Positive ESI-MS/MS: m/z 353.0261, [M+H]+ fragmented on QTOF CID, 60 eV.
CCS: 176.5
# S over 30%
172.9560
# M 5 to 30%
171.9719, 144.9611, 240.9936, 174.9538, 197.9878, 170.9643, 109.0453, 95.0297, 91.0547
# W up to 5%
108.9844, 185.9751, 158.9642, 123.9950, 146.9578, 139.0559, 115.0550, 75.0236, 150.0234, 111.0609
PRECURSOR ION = C16H12Cl2FN2O2+
FRAGMENTS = 144.9611 C6H3Cl2+, 109.0453 C7H6F+, 95.0297 C6H4F+
FORMULA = C16H11Cl2FN2O2
RDBE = 11
GROUPS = benzene ring; aryl fluoride; aryl chloride
SMILES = CC(Oc1ccccc1F)c1nnc(-c2ccc(Cl)cc2Cl)o1
NAME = 2-(2,4-dichlorophenyl)-5-[1-(2-fluorophenoxy)ethyl]-1,3,4-oxadiazole
